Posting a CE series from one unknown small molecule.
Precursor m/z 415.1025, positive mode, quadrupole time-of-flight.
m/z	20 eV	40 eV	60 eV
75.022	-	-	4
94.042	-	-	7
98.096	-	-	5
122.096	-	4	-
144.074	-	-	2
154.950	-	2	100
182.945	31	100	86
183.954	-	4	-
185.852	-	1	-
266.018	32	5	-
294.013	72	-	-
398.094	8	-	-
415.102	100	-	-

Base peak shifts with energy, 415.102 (C21H24BrN2O2+) first, then 154.950 (C6H4Br+) at the top of the ramp.
Adduct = [M+H]+
Formula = C21H23BrN2O2
Smiles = c1cc(Br)ccc1C(=O)N1CCC(C(=O)Nc2ccc(CC)cc2)CC1
